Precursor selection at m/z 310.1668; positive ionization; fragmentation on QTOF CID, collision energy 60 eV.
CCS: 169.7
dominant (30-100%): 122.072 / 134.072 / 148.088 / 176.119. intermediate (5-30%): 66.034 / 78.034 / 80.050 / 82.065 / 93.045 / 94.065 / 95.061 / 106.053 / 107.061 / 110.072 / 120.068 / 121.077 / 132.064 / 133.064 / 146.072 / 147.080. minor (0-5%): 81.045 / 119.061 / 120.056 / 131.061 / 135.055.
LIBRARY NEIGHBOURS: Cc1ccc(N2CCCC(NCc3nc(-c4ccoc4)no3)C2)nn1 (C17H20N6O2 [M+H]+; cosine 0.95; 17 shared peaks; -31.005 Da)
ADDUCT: [M+H]+
FORMULA: C17H19N5O
FRAGMENTS: 176.119 C10H14N3+, 148.088 C8H10N3+, 134.072 C7H8N3+, 122.072 C6H8N3+, 121.077 C7H9N2+, 107.061 C6H7N2+, 95.061 C5H7N2+, 93.045 C5H5N2+
GROUPS: benzene ring, piperidine
SMILES: Cc1ccc(N2CCCC(Nc3nc4ccccc4o3)C2)nn1
